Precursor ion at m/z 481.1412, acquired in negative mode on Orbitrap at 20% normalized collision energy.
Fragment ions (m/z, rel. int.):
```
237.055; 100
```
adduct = [M-H]-
precursor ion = C28H21N2O6-
fragments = 237.055 C15H9O3-
formula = C28H22N2O6
class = Neoflavonoids / Neoflavones
groups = carboxylic acid, amide, benzene ring, indole
smiles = O=C(COc1ccc2c(-c3ccccc3)cc(=O)oc2c1)NC(Cc1c[nH]c2ccccc12)C(=O)O
